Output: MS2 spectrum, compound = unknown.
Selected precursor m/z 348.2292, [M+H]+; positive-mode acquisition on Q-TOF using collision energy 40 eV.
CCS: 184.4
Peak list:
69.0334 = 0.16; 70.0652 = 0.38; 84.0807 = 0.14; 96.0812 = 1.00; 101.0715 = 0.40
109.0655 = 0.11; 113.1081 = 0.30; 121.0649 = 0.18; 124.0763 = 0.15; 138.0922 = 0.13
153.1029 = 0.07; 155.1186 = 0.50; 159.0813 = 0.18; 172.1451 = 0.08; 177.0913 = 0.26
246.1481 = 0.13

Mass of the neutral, [M+H]+ basis: 348.2292 - 1.0073 = 347.2219 Da
Searched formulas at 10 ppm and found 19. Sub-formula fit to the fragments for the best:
C19H29N3O3 +3.0 ppm, 97%
C13H30N7O2P +5.9 ppm, 92%
C12H26FN9O2 +7.4 ppm, 90%
C14H27F2N7O -7.5 ppm, 96%
Rather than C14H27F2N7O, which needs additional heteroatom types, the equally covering C19H29N3O3 is selected (+3.0 ppm, RDBE 7).
Top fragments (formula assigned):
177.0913 C11H13O2+, loss of C8H17N3O
159.0813 C11H11O+, loss of C8H19N3O2
155.1186 C8H15N2O+, loss of C11H15NO2
121.0649 C8H9O+, loss of C11H21N3O2
113.1081 C6H13N2+, loss of C13H17NO3
101.0715 C4H9N2O+, loss of C15H21NO2
96.0812 C6H10N+, loss of C13H20N2O3
70.0652 C4H8N+, loss of C15H22N2O3
69.0334 C4H5O+, loss of C15H25N3O2
We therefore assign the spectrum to CNC(=O)CN1CCC(NC(=O)CCCOc2cccc(C)c2)CC1, a compound of formula C19H29N3O3.
